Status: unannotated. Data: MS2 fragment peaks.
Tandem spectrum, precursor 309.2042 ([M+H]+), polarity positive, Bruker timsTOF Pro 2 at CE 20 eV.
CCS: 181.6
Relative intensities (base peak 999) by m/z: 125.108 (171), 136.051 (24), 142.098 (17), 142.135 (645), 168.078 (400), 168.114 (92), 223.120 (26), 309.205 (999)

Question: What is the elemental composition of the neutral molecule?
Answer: C14H24N6O2
Question: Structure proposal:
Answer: COCCn1cc(NC(=O)NCC2CN3CCN2CC3)cn1
